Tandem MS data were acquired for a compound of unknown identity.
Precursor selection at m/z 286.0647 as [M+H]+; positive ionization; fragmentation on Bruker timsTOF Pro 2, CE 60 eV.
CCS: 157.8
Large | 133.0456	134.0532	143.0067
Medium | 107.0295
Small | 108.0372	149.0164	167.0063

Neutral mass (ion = [M+H]+): 286.0647 - 1.0073 = 285.0574 Da.
42 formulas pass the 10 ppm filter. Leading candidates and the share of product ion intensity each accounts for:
C13H13ClFNO3 +2.2 ppm, 100%
C12H13FNO4P +2.8 ppm, 100%
C11H9F2N3O4 +4.6 ppm, 100%
C11H10ClF2N5 -6.5 ppm, 100%
C6H7F4N7O2 -8.1 ppm, 100%
Equal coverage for C13H13ClFNO3 and C11H9F2N3O4 in the MS/MS; the formula we report is C13H13ClFNO3 (+2.2 ppm, RDBE 7).
Identify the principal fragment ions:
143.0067 C7H5ClF+, loss of C6H9NO3
134.0532 C9H7F+, loss of C4H7ClNO3
133.0456 C9H6F+, loss of C4H8ClNO3
108.0372 C7H5F+, loss of C6H9ClNO3
107.0295 C7H4F+, loss of C6H10ClNO3
Bond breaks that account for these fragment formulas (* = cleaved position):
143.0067 *C(*)c1c(F)cccc1Cl
134.0532 *c1cccc(F)c1C1CC1*
133.0456 *c1cccc(F)c1C1CC1*
Final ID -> CN(CC(=O)O)C(=O)C1CC1c1c(F)cccc1Cl | C13H13ClFNO3
The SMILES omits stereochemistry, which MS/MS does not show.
